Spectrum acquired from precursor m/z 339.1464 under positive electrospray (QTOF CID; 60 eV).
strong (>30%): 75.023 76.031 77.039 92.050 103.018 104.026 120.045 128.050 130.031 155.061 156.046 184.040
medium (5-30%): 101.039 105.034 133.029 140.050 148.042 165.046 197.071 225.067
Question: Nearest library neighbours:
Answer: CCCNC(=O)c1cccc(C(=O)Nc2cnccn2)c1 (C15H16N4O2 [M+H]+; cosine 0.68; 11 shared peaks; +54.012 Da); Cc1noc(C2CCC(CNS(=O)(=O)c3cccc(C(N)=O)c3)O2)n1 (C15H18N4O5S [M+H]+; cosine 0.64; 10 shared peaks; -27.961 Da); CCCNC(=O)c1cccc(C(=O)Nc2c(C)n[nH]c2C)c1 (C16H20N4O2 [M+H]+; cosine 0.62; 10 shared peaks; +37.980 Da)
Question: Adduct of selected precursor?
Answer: [M+H]+
Question: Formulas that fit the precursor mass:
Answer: C18H18N4O3 (+3.6 ppm), C10H23ClN8OS (-3.8 ppm), C13H24FN2O5P (-4.6 ppm), C13H19ClN8O (+6.2 ppm); 51 CHNOPSFCl formulas within 10 ppm
Question: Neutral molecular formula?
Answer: C18H18N4O3
Question: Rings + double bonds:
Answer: 12
Question: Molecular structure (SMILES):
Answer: CCCNC(=O)c1cccc(C(=O)Nc2cnc3onc(C)c3c2)c1
